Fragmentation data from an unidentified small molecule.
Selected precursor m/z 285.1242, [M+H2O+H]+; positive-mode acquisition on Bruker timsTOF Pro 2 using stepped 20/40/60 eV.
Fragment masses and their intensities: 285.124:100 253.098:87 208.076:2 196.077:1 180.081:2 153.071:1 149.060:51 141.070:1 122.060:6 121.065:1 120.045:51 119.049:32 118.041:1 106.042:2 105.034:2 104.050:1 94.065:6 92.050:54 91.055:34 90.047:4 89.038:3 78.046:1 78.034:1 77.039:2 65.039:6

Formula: C13H15FN2O3
Smiles: O=C(CN1CCCCC1=O)Nc1cc(F)ccc1O
